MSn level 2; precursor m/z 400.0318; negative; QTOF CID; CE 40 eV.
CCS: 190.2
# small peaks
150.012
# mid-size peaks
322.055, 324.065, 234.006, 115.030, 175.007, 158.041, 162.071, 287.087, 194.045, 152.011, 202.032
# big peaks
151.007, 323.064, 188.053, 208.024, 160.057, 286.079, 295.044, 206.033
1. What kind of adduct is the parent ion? [M-H]-
2. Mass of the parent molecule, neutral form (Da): 401.0401
3. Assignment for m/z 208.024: C10H7FNOS-
4. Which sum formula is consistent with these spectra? C19H13ClFN3O2S
5. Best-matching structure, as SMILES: Cc1sc(=O)n(CC(=O)Nc2ccc(C#N)c(Cl)c2)c1-c1ccc(F)cc1
